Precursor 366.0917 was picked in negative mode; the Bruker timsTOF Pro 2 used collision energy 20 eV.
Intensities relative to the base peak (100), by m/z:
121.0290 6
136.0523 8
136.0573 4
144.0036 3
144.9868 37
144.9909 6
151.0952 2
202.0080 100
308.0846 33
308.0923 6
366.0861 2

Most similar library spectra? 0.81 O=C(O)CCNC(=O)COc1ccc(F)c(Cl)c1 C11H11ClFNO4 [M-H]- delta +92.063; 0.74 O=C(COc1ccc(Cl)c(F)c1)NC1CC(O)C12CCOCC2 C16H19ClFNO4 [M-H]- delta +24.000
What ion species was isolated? [M-H]-
Neutral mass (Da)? 367.0987
What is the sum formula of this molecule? C18H19ClFNO4
Q: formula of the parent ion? C18H18ClFNO4-
Which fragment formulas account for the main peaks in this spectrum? 308.0846 C16H16ClFNO2-; 202.0080 C8H6ClFNO2-; 144.9868 C6H3ClFO-
If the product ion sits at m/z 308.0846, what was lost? C2H2O2
Inferred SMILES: COc1ccc(CCNC(=O)COc2ccc(F)c(Cl)c2)cc1OC
